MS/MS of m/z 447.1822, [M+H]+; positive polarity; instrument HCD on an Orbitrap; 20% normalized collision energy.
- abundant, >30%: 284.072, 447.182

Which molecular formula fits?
C25H23FN4O3
Suggested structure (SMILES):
O=C(c1ccc2c(c1)N(Cc1ccc(F)cc1)C(=O)CO2)N1CCN(c2ccccn2)CC1
Identified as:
4-[(4-FLUOROPHENYL)METHYL]-6-[4-(PYRIDIN-2-YL)PIPERAZINE-1-CARBONYL]-3,4-DIHYDRO-2H-1,4-BENZOXAZIN-3-ONE
